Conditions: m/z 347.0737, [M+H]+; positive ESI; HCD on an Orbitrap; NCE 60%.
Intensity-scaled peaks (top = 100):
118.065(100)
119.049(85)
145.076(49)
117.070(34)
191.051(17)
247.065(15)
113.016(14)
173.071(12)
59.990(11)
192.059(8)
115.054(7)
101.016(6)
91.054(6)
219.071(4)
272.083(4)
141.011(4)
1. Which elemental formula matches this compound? C14H14N6OS2
2. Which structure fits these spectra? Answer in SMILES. Cc1ccc(-c2nnc(SCC(=O)Nc3nccs3)n2N)cc1
